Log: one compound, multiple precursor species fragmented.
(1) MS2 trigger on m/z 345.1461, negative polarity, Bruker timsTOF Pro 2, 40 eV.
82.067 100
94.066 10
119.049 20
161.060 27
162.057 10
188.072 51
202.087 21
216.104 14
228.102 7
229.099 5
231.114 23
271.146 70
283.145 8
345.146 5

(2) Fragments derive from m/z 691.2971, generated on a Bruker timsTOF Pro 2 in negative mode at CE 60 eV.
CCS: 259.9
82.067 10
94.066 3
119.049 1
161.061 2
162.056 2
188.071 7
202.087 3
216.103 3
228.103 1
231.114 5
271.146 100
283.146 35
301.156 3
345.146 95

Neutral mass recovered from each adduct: 346.1534 from 345.1461 as [M-H]-, 346.1522 from 691.2971 as [2M-H]-.
- Neutral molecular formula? C18H22N2O5
- Peak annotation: from the [2M-H]- precursor, 345.146 C18H21N2O5-; 283.146 C17H19N2O2-; 271.146 C16H19N2O2-; 188.071 C11H10NO2-; 82.067 C5H8N-
- Give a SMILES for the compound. O=C(c1ccc2c(c1)COC2)N1CCN(C2(C(=O)O)CCOC2)CC1
